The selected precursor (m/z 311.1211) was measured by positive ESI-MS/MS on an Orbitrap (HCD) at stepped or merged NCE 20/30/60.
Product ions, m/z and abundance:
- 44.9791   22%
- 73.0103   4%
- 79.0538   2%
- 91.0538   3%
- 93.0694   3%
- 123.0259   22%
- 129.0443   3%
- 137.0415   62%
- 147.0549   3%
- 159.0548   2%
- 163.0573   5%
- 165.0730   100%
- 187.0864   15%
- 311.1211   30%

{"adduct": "[M+H]+", "neutral_mass": "310.1140", "candidate_formulas": "C18H18N2OS (-0.5 ppm), C16H20FO3P (+1.3 ppm), C13H18F4N2S (+3.7 ppm), C20H19ClO (+4.5 ppm); 21 CHNOPSFCl formulas within 5 ppm", "formula": "C18H18N2OS", "smiles": "c1cccc2ncn(CCCSc3ccc(C)cc3)c(=O)c12"}
